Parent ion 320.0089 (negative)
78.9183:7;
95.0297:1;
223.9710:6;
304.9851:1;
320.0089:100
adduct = [M-H]-
neutral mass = 321.0165
formula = C15H13BrFNO
smiles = Brc1ccc(C(C)NC(=O)c2ccc(F)cc2)cc1
name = N-[1-(4-bromophenyl)ethyl]-4-fluorobenzamide
instrument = Orbitrap ID-X
collision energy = 20% (normalized)
